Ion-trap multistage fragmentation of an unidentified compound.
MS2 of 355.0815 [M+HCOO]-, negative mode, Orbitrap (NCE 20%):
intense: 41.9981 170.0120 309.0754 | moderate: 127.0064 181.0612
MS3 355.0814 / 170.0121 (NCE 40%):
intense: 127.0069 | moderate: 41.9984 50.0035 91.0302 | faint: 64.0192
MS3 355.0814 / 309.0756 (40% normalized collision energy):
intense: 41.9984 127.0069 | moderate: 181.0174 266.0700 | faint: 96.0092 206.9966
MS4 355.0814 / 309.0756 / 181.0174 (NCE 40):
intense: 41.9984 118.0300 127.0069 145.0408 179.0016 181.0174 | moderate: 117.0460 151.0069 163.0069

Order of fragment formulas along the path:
C14H16ClN4O5-, minus C8H11NO4 gives C6H5ClN3O-
C14H16ClN4O5-, minus CH2O2 gives C13H14ClN4O3-, minus C5H8N2O2 gives C8H6ClN2O-
Neutral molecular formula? C13H15ClN4O3
Translate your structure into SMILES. CC(C)N1C(=O)CC(NC(=O)Nc2cncc(Cl)c2)C1=O
